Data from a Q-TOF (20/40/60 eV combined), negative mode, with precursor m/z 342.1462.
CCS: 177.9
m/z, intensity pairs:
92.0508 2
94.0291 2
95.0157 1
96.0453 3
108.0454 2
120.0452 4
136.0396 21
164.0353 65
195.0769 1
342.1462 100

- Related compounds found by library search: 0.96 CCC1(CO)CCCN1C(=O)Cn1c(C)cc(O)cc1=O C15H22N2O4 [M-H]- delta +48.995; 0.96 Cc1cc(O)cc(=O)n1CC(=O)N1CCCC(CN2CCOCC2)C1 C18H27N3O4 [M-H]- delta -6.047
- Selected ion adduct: [M-H]-
- Candidate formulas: C18H21N3O4 (+0.8 ppm), C10H25N5O6S (+2.7 ppm), C13H30ClN3OS2 (+4.6 ppm), C16H26FN3S2 (-5.1 ppm); 52 CHNOPSFCl formulas within 10 ppm
- Suggest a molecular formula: C18H21N3O4
- Can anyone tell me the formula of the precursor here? C18H20N3O4-
- Which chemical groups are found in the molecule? amide; pyridine
- What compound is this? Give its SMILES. Cc1cc(O)cc(=O)n1CC(=O)N(C)C1CCOC1c1cccnc1
